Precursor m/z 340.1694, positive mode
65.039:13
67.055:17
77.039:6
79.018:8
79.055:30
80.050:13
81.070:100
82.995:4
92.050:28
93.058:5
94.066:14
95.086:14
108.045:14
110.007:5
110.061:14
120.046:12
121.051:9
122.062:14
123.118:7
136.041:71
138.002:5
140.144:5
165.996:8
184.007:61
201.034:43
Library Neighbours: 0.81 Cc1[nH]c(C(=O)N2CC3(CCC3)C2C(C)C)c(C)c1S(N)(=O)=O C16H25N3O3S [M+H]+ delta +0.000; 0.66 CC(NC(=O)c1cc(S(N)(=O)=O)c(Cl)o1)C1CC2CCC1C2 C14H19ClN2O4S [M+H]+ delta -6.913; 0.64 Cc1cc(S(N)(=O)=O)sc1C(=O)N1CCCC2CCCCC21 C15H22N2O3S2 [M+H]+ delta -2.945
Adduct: [M+H]+
Neutral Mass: 339.1617
Candidate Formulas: C16H25N3O3S (+1.4 ppm), C19H21F4N (+3.3 ppm), C12H24F2N5O2P (-4.3 ppm), C14H24F3N3OS (+8.6 ppm); 41 CHNOPSFCl formulas within 10 ppm
Formula: C16H25N3O3S
Precursor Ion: C16H26N3O3S+
Fragments: 184.007 C7H6NO3S+; 81.070 C6H9+; 79.055 C6H7+
Smiles: Cc1[nH]c(C(=O)N2CCCC2C2CCCC2)c(C)c1S(N)(=O)=O
Instrument: Bruker timsTOF Pro 2
Collision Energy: 60 eV
Ccs: 184.6
